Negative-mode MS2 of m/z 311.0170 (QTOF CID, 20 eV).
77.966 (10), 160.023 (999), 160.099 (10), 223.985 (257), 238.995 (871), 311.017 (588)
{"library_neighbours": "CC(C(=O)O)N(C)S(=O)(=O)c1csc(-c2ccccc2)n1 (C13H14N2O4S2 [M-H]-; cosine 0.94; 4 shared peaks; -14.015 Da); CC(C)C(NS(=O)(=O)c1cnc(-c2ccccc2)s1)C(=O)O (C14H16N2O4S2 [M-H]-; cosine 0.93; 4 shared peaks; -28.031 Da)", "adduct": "[M-H]-", "neutral_mass": "312.0238", "formula": "C12H12N2O4S2", "fragments": "238.995 C9H7N2O2S2-; 223.985 C9H6NO2S2-; 160.023 C9H6NS-", "smiles": "CC(NS(=O)(=O)c1csc(-c2ccccc2)n1)C(=O)O"}
